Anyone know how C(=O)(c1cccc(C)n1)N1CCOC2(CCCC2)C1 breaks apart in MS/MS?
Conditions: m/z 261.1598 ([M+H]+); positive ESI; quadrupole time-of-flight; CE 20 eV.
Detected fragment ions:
strong (>30%): 261.160 [C15H21N2O2+] 181.098 [C9H13N2O2+] 163.087 [C9H11N2O+] 124.112 [C8H14N+]
medium (5-30%): 243.149 [C15H19N2O+] 138.056 [C7H8NO2+] 120.045 [C7H6NO+] 92.049 [C6H6N+]
